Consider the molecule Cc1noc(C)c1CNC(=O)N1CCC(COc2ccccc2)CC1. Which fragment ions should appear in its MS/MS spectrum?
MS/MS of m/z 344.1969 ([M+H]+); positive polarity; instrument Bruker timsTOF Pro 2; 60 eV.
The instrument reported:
msms <- data.frame(moz = c(77.039, 79.054, 107.050, 98.097, 68.050, 153.066, 81.070, 105.070, 110.060, 91.055, 133.066, 82.065),
  y = c(1.00, 0.53, 0.49, 0.44, 0.29, 0.26, 0.20, 0.15, 0.13, 0.13, 0.13, 0.10))
Ion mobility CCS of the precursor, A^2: 173.5
